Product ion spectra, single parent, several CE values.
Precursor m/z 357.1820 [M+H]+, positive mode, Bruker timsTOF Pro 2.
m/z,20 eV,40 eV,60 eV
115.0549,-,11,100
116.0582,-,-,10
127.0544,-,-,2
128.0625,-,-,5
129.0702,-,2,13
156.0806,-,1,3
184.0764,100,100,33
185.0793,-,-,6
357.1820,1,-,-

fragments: 184.0764 C12H10NO+
formula: C20H24N2O4
smiles: Cn1c(C(=O)N(CCC(=O)O)C2CCOCC2)ccc1-c1ccccc1
